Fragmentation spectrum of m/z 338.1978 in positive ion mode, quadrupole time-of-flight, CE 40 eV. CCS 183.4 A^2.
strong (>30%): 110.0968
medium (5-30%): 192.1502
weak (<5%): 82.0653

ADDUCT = [M+H]+
NEUTRAL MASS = 337.1903
CANDIDATE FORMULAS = C19H23N5O (+0.8 ppm), C13H28ClN5O3 (+7.3 ppm), C12H28N5O4P (+7.8 ppm), C19H28FNOS (+8.8 ppm), C16H33ClNO2P (-9.5 ppm); 23 CHNOPSFCl formulas within 10 ppm
FORMULA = C19H23N5O
SMILES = c1c(C)cnn1CC1CCCN1C(C)c1nnc(-c2ccccc2)o1
NAME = 2-(1-{2-[(4-methyl-1H-pyrazol-1-yl)methyl]pyrrolidin-1-yl}ethyl)-5-phenyl-1,3,4-oxadiazole
